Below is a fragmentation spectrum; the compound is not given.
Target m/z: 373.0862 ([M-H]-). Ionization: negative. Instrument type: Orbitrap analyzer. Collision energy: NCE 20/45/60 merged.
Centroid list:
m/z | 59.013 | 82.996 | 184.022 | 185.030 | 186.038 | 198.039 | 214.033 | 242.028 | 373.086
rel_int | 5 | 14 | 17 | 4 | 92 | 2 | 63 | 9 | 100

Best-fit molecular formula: C18H18N2O5S. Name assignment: 4-hydroxy-1-[2-(2-hydroxyethoxy)ethyl]-2-pyridin-2-yl-3-(thiophene-2-carbonyl)-2H-pyrrol-5-one. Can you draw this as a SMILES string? O=C(C1=C(O)C(=O)N(CCOCCO)C1c1ccccn1)c1cccs1.
